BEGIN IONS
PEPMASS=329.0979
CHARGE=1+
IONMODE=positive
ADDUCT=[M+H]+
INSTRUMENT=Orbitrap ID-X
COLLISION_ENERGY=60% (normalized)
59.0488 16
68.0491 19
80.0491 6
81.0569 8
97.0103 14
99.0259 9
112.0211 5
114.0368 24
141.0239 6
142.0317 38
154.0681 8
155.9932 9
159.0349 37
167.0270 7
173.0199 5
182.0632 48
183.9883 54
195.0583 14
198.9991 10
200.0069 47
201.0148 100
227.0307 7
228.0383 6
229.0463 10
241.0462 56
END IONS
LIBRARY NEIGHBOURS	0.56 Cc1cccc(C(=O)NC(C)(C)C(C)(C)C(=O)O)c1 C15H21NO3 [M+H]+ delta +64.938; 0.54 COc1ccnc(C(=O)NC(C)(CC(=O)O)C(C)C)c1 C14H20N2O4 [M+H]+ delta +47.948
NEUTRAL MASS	328.0915
FORMULA	C14H20N2O3S2
PRECURSOR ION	C14H21N2O3S2+
GROUPS	ester; methoxy; thioether; pyrimidine
SMILES	CCC(Sc1nc2c(c(=O)n1CC)SC(C)C2)C(=O)OC
